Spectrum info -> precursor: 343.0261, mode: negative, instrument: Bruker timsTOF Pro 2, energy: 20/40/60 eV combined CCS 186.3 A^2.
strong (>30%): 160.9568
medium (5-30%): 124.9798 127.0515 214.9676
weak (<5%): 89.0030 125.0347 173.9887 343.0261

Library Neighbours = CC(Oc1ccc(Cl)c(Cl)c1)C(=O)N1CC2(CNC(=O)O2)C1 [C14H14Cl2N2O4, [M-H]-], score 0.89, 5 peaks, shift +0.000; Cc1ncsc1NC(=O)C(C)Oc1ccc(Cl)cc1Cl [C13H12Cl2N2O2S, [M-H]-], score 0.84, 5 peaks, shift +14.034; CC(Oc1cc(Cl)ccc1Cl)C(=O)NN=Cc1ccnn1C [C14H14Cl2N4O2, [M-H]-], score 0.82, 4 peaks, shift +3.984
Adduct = [M-H]-
Formula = C14H14Cl2N2O4
Fragments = 214.9676 C9H5Cl2O2-, 160.9568 C6H3Cl2O-, 127.0515 C5H7N2O2-, 124.9798 C6H2ClO-
Smiles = CC(Oc1ccc(Cl)cc1Cl)C(=O)N1CC2(CNC(=O)O2)C1
Name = 2-[2-(2,4-dichlorophenoxy)propanoyl]-5-oxa-2,7-diazaspiro[3.4]octan-6-one
